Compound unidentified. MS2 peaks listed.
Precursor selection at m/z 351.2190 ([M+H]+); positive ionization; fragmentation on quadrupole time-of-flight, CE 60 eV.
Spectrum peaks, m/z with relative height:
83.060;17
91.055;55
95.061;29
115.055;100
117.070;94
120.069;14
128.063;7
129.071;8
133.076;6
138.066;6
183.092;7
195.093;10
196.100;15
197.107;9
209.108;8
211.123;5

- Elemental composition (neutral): C21H26N4O
- Elucidated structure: c1cnc(C2C(NCC=Cc3ccccc3)CCC(=O)N2C2CC2)n1C
